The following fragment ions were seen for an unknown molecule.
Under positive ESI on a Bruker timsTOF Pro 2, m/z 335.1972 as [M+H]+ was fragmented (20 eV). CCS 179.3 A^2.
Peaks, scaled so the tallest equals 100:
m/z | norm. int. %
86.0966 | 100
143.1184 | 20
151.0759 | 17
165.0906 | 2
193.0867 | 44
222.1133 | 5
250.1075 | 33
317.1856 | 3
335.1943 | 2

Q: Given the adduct [M+H]+, what is the neutral mass? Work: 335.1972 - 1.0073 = 334.1899 Da.
With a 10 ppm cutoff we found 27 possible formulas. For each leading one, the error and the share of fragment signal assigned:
C11H26N8O2S -0.1 ppm, 100%
C18H26N2O4 +2.0 ppm, 100%
C9H25F3N8S +7.3 ppm, 96%
Parsimony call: C18H26N2O4 (+2.0 ppm, RDBE 7) beats C11H26N8O2S, which covers the fragments equally but needs more heteroatom kinds.
Product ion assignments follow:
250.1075 C13H16NO4+, loss of piperidine (C5H11N)
222.1133 C12H16NO3+, loss of C6H11NO
193.0867 C11H13O3+, loss of C7H14N2O
151.0759 C9H11O2+, loss of C9H16N2O2
143.1184 C7H15N2O+, loss of C11H12O3
86.0966 C5H12N+, loss of C13H15NO4
Give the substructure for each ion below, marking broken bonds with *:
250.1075 *C(=O)CNC(=O)CCc1cc(OC)ccc1OC
222.1133 *CNC(=O)CCc1cc(OC)ccc1OC
193.0867 *C(=O)CCc1cc(OC)ccc1OC
151.0759 *Cc1cc(OC)ccc1OC
What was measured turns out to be C(NC(=O)CCc1cc(OC)ccc1OC)C(=O)N1CCCCC1, i.e. C18H26N2O4.
